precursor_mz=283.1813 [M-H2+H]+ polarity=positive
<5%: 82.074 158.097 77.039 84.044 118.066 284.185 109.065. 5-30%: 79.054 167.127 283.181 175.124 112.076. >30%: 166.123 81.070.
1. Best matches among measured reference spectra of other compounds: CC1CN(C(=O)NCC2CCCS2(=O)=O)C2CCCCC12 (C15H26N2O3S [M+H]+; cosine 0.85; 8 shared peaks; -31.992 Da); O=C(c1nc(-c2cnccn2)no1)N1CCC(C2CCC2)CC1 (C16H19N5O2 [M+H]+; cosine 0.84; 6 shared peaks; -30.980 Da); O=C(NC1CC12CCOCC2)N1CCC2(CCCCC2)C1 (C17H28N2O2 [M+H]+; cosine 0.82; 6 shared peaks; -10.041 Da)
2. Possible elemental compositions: C18H24N2O (+2.9 ppm), C8H22F2N8O (+4.3 ppm), C15H28N2OS (-9.0 ppm); 11 CHNOPSFCl formulas within 10 ppm
3. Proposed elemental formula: C18H24N2O
4. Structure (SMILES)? N(CC(C)N1CCc2ccccc21)C(=O)C1CC=CCC1
5. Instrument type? Bruker timsTOF Pro 2
6. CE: stepped 20/40/60 eV
7. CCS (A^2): 164.9
